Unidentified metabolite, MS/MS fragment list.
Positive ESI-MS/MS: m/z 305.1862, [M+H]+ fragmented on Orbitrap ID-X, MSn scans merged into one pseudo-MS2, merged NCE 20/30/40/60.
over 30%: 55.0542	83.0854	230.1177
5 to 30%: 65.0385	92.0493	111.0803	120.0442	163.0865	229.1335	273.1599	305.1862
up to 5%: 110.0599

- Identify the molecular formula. C17H24N2O3
- Which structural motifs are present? amide, methoxy, benzene ring
- Assigned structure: COCCNC(=O)c1cccc(NC(=O)C2CCCCC2)c1
- Identify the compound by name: 3-[(cyclohexylcarbonyl)amino]-N-(2-methoxyethyl)benzamide
